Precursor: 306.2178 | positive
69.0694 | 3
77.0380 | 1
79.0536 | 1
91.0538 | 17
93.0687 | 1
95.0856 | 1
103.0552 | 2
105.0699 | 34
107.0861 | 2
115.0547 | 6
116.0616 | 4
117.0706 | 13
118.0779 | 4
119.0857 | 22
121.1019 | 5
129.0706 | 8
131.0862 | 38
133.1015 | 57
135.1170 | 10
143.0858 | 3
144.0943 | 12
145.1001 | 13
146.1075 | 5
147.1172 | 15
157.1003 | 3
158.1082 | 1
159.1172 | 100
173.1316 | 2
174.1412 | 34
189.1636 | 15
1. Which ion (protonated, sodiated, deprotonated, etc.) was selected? [M+H]+
2. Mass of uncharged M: 305.2103
3. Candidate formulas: C17H27N3O2 (+0.6 ppm), C14H28FN3O3 (-3.1 ppm), C12H28ClN7 (+3.4 ppm), C13H23N9 (+9.4 ppm); 9 CHNOPSFCl formulas within 10 ppm
4. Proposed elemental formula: C17H27N3O2
5. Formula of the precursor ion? C17H28N3O2+
6. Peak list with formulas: 189.1636 C14H21+, 174.1412 C13H18+, 159.1172 C12H15+, 133.1015 C10H13+, 131.0862 C10H11+, 119.0857 C9H11+, 105.0699 C8H9+, 91.0538 C7H7+
7. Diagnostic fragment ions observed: 91.0538 = benzyl/tropylium
8. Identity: N-[2-(4-tert-butyl-2,6-dimethylphenyl)ethyl]-2-(carbamoylamino)acetamide
9. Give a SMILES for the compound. CC(C)(C)c1cc(C)c(CCNC(=O)CNC(N)=O)c(C)c1
10. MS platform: Bruker timsTOF Pro 2
11. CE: 60 eV
12. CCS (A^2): 181.1
